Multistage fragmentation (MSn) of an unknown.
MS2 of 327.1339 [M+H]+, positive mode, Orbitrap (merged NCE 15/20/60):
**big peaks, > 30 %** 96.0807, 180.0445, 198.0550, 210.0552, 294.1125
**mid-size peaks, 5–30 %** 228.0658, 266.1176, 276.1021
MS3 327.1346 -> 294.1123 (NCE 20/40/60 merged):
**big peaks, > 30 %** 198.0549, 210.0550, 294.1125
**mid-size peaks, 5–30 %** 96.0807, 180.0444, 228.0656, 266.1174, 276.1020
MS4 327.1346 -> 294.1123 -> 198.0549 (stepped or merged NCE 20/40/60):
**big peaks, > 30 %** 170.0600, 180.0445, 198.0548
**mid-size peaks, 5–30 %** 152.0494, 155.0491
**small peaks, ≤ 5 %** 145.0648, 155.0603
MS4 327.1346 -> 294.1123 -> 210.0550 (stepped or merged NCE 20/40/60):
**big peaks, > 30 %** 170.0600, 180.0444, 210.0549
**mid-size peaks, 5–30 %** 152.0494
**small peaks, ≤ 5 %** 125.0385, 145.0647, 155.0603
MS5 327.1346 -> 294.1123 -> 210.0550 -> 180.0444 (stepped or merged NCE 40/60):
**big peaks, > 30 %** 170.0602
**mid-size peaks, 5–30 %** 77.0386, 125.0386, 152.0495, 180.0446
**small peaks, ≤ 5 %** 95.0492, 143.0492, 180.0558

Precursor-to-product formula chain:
C18H19N2O4+ -(H3NO)-> C18H16NO3+ -(C6H8O)-> C12H8NO2+
C18H19N2O4+ -(H3NO)-> C18H16NO3+ -(C5H8O)-> C13H8NO2+ -(CH2O)-> C12H6NO+
What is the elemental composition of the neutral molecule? C18H18N2O4. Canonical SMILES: O=C(CCCCCN1C(=O)c2cccc3cccc(c23)C1=O)NO. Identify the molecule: scriptaid.
